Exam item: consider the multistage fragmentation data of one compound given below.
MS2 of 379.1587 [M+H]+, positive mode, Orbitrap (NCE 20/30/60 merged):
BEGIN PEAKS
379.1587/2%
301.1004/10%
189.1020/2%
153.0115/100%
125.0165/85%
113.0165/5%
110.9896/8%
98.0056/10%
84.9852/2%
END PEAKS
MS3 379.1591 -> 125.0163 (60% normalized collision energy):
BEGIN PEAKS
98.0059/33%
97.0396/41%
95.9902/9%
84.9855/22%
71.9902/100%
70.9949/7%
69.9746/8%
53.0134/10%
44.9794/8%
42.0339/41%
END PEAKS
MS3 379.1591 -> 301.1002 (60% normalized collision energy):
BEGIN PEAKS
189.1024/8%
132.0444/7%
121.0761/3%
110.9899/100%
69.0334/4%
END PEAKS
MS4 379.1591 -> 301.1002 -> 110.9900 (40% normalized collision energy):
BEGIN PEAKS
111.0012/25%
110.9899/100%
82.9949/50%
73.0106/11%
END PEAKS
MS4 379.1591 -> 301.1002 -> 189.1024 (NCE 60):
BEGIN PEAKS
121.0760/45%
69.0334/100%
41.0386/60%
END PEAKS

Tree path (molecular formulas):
C21H23N4OS+ -(C16H18N2O)-> C5H5N2S+
{"formula": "C21H22N4OS", "smiles": "N#Cc1c2c(c3c(c1NC(=O)CSc1ncccn1)CCCC3)CCCC2"}
